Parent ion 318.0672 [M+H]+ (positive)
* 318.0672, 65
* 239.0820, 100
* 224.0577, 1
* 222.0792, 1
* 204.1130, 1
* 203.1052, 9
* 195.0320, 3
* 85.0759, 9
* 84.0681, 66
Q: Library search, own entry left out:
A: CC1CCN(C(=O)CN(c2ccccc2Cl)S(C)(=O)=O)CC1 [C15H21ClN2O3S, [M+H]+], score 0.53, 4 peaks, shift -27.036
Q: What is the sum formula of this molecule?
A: C12H16ClN3O3S
Q: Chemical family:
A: Benzene and substituted derivatives / Sulfanilides
Q: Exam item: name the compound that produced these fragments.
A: Dabuzalgron
Q: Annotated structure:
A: Cc1c(OCC2=NCCN2)ccc(Cl)c1NS(C)(=O)=O
Q: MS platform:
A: Orbitrap ID-X
Q: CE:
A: NCE 20
